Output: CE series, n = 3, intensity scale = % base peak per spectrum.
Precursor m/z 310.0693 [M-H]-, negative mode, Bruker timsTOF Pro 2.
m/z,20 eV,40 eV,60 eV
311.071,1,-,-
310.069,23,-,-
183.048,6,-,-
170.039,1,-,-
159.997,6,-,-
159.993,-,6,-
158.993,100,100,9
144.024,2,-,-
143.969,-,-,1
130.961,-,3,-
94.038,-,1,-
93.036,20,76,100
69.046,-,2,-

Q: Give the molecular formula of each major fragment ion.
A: 93.036 C6H5O-
Q: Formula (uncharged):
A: C13H17N3O2S2
Q: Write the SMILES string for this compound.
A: CCNc1nnc(SCC(O)COc2ccccc2)s1
Q: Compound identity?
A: 1-{[5-(ethylamino)-1,3,4-thiadiazol-2-yl]sulfanyl}-3-phenoxypropan-2-ol
